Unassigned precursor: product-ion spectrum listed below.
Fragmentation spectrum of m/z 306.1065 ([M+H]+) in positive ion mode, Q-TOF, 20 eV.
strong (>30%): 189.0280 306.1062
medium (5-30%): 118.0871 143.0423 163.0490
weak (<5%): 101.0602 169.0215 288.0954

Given [M+H]+, one obtains M = 306.1065 - 1.0073 = 305.0992 Da.
Formula: C12H14F3N3O3, +1.6 ppm, RDBE 6 (one of 43 candidates at 10 ppm).
Consistent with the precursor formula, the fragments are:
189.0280 C7H4F3N2O+, loss of C5H11NO2
163.0490 C8H7N2O2+, loss of C4H8F3NO
118.0871 C5H12NO2+, loss of C7H3F3N2O
101.0602 C5H9O2+, loss of C7H6F3N3O
Our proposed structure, O=C(Nc1ccc(C(F)(F)F)nc1)NC1(CO)CCOC1, matches the formula C12H14F3N3O3.
